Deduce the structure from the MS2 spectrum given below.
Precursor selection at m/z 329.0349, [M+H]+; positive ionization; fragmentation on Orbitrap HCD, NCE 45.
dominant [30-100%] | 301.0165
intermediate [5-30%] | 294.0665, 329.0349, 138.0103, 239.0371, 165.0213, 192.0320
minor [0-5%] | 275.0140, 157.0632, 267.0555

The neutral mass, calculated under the [M+H]+ assumption, is 329.0349 - 1.0073 = 328.0276 Da.
Candidates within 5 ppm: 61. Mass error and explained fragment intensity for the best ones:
C11H15ClF2N2OS2 -1.9 ppm, 94%
C16H10Cl2N4 -1.9 ppm, 100%
C13H13ClN2O4S -2.5 ppm, 98%
C11H7ClF2N6O2 -3.3 ppm, 100%
Tie-break: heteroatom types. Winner C16H10Cl2N4 (-1.9 ppm, RDBE 13); runner-up C11H7ClF2N6O2 needs more element kinds.
Assigned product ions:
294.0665 C16H11ClN4+, loss of a chlorine radical (Cl)
192.0320 C9H7ClN3+, loss of C7H4ClN
138.0103 C7H5ClN+, loss of C9H6ClN3
Solution: 1-Desmethyl Triazolam (C16H10Cl2N4), SMILES Clc1ccc2c(c1)C(c1ccccc1Cl)=NCc1nncn1-2.
